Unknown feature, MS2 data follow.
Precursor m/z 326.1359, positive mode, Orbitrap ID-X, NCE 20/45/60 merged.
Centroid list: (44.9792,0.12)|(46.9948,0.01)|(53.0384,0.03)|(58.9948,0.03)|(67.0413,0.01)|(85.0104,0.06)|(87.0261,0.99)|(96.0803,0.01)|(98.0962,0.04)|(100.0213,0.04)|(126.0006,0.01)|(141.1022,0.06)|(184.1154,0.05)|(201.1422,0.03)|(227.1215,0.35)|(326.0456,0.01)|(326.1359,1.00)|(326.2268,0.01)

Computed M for [M+H]+: 326.1359 - 1.0073 = 325.1286
There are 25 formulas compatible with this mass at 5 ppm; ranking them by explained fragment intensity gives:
C15H23N3OS2 +1.1 ppm, 100%
C12H24FN3O2S2 -2.4 ppm, 100%
C12H21F2N3O3S +4.5 ppm, 100%
C14H25ClFNO2S +2.4 ppm, 95%
Equal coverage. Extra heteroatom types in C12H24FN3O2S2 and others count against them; C15H23N3OS2 stands (+1.1 ppm, RDBE 6).
Fragment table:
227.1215 C11H19N2OS+, loss of C4H5NS
184.1154 C10H18NS+, loss of C5H6N2OS
141.1022 C7H13N2O+, loss of C8H11NS2
98.0962 C6H12N+, loss of C9H12N2OS2
87.0261 C4H7S+, loss of C11H17N3OS
85.0104 C4H5S+, loss of C11H19N3OS
44.9792 CHS+, loss of C14H23N3OS
Formula C15H23N3OS2 - structure O=C(NCC1CCN(C2CCSC2)CC1)Nc1cccs1.
